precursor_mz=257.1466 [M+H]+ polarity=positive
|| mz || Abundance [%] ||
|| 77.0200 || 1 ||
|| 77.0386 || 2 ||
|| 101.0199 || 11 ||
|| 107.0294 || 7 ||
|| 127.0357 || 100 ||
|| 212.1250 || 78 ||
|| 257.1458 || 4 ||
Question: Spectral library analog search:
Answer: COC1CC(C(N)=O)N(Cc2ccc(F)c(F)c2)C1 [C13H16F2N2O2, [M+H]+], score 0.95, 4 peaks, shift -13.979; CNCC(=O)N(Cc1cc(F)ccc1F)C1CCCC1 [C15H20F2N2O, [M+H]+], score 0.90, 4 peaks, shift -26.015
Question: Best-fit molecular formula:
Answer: C13H18F2N2O
Question: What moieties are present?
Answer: amide; secondary amine; benzene ring; aryl fluoride
Question: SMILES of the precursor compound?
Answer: CC(C)(C)C(NCc1cccc(F)c1F)C(N)=O
Question: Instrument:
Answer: Bruker timsTOF Pro 2
Question: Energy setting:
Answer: stepped 20/40/60 eV
Question: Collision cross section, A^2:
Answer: 155.2
